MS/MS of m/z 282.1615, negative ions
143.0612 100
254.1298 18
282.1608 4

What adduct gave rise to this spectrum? [M-H]-. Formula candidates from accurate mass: C17H21N3O (+1.1 ppm), C9H25N5O3S (+3.4 ppm), C10H26N3O4P (+9.5 ppm); 15 CHNOPSFCl formulas within 10 ppm. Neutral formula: C17H21N3O. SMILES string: n1c(C(=O)NCC2(CC)CCC2)c[nH]c1-c1ccccc1. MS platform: Bruker timsTOF Pro 2. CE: 40 eV. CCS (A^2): 175.8.
